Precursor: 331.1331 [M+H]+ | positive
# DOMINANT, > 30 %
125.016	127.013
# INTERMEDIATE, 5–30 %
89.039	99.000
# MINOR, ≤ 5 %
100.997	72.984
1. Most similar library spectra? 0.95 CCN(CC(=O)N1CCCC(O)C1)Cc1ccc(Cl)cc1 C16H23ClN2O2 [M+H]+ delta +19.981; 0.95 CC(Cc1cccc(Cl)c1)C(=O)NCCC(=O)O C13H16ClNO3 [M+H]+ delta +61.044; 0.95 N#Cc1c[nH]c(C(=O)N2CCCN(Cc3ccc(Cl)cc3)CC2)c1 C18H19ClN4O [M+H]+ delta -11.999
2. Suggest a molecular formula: C17H19ClN4O
3. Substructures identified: amide; benzene ring; aryl chloride
4. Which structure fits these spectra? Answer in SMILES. O=C(Nc1ncn(Cc2ccc(Cl)cc2)n1)C1CC12CCCC2
5. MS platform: Bruker timsTOF Pro 2
6. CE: 60 eV
7. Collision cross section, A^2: 187.3
